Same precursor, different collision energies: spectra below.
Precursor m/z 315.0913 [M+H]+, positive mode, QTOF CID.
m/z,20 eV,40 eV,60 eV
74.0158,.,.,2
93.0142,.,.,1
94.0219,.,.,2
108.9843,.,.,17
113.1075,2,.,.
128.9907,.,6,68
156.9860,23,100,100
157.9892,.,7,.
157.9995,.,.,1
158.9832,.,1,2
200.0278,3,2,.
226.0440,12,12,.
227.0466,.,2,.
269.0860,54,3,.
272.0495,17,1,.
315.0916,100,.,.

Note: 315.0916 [C14H17ClFN2O3+] is the top peak at low CE, replaced by 156.9860 [C7H3ClFO+] once the energy is high.
Give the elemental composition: C14H16ClFN2O3
Structure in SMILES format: CC(C(=O)O)N1CCN(C(=O)c2c(F)cccc2Cl)CC1
